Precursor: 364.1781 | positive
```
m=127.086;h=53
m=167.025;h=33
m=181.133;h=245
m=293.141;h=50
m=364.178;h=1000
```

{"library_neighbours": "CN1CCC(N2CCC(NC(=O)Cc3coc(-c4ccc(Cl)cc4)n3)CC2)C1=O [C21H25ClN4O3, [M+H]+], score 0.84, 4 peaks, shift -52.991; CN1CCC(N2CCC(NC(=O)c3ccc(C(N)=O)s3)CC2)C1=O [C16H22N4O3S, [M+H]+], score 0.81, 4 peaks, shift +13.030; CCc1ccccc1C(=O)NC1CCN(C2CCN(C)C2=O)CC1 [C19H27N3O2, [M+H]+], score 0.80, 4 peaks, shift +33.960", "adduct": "[M+H]+", "formula": "C19H26ClN3O2", "fragments": "293.141 C16H22ClN2O+, 181.133 C10H17N2O+, 127.086 C6H11N2O+", "name": "2-chloro-4,5-dimethyl-N-[1-(1-methyl-2-oxopyrrolidin-3-yl)piperidin-4-yl]benzamide", "smiles": "Cc1cc(Cl)c(C(=O)NC2CCN(C3CCN(C)C3=O)CC2)cc1C", "instrument": "Orbitrap ID-X", "collision_energy": "NCE 20"}
